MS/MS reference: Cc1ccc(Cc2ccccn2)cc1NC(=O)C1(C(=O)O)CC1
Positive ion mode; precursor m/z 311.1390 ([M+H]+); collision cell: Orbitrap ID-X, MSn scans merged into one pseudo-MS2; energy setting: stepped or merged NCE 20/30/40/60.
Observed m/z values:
**dominant (30-100%)** 199.1232	267.1495	249.1387	167.0729	107.0729
**intermediate (5-30%)** 106.0651	311.1393	110.0600	182.0965	69.0334	65.0386	166.0651
